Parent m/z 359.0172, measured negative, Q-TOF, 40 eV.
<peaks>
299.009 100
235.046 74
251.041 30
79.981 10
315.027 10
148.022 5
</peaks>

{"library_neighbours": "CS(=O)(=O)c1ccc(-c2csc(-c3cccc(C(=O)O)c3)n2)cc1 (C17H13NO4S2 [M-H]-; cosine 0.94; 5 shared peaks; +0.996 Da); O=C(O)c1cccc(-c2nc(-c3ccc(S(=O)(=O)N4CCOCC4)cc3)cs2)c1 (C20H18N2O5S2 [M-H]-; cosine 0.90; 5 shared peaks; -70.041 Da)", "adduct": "[M-H]-", "formula": "C16H12N2O4S2", "fragments": "315.027 C15H11N2O2S2-, 299.009 C15H9NO2S2-, 79.981 H2NO2S-", "smiles": "c1cc(S(N)(=O)=O)ccc1-c1csc(-c2cccc(C(=O)O)c2)n1"}
